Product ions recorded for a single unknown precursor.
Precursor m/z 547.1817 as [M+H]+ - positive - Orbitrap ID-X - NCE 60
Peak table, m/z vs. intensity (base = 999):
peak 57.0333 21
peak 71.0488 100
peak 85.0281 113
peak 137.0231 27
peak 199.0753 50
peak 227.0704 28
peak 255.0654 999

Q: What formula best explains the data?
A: C27H30O12
Q: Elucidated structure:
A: CC1OC(Oc2ccc(-c3coc4cc(OC5OC(C)C(O)C(O)C5O)ccc4c3=O)cc2)C(O)C(O)C1O
Q: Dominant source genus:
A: Streptomyces
